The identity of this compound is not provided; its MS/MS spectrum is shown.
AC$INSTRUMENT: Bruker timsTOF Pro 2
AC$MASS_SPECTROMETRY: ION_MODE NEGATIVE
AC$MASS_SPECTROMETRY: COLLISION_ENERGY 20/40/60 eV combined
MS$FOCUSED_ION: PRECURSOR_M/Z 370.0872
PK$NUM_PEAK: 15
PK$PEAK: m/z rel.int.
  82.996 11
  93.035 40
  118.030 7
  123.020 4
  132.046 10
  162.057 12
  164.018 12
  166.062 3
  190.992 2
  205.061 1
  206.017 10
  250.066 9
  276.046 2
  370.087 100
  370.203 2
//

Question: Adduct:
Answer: [M-H]-
Question: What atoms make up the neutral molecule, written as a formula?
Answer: C18H17N3O4S
Question: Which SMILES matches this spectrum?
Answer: c1ccc(-c2nc(C(=O)NCCNC(=O)c3ccc(O)cc3)c(C)o2)s1
